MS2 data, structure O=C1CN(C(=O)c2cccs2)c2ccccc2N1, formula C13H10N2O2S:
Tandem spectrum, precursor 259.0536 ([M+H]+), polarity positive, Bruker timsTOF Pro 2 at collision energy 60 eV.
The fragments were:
strong (>30%): 110.9905 [C5H3OS+]
medium (5-30%): 82.9953 [C4H3S+]
CCS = 153.5
